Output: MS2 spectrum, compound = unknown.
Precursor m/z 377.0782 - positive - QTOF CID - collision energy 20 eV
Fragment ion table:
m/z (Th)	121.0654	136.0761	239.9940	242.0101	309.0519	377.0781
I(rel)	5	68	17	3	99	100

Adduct [M+H]+ -> M = 377.0782 - 1.0073 = 376.0709 Da
177 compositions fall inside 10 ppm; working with C15H15F3N2O4S (+1.2 ppm; RDBE 8).
Working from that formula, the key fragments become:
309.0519 C11H12F3N2O3S+, loss of C4H4O
239.9940 C7H5F3NO3S+, loss of C8H11NO
136.0761 C8H10NO+, loss of C7H6F3NO3S
121.0654 C8H9O+, loss of C7H7F3N2O3S
Parts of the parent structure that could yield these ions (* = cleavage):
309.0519 *C1CCCN1S(=O)(=O)c1ccc(OCC(F)(F)F)nc1
239.9940 *S(=O)(=O)c1ccc(OCC(F)(F)F)nc1
136.0761 *N1CCCC1c1ccco1
121.0654 *CCCC(*)c1ccco1
Pretty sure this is O=S(=O)(c1ccc(OCC(F)(F)F)nc1)N1CCCC1c1ccco1 - formula checks out as C15H15F3N2O4S.
